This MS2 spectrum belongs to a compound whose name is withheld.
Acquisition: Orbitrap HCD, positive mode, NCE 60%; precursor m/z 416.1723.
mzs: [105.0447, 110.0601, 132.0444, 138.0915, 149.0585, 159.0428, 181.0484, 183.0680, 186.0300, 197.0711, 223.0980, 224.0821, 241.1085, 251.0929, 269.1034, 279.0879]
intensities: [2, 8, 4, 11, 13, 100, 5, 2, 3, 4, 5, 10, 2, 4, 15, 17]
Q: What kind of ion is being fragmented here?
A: [M+H]+
Q: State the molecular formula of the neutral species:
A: C23H21N5O3
Q: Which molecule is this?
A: 3-{[(4-ETHOXYPHENYL)CARBAMOYL]METHYL}-N-PHENYL-[1,2,4]TRIAZOLO[4,3-A]PYRIDINE-6-CARBOXAMIDE
Q: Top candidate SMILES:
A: CCOc1ccc(NC(=O)Cc2nnc3ccc(C(=O)Nc4ccccc4)cn23)cc1
